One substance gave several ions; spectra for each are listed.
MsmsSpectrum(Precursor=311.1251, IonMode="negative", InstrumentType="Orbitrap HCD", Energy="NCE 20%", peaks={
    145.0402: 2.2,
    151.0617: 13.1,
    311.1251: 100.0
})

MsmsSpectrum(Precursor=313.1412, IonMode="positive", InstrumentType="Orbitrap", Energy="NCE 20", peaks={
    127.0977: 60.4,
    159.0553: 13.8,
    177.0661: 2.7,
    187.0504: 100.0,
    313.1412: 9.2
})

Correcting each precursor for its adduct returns 312.1324 from 311.1251 as [M-H]-; 312.1339 from 313.1412 as [M+H]+.
1. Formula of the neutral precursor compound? C15H16N6O2
2. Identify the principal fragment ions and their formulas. from the [M+H]+ precursor, 187.0504 C10H7N2O2+; 159.0553 C9H7N2O+; 127.0977 C5H11N4+
3. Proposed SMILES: CC(C)c1nc(NC(=O)Cn2cnc3ccccc3c2=O)n[nH]1
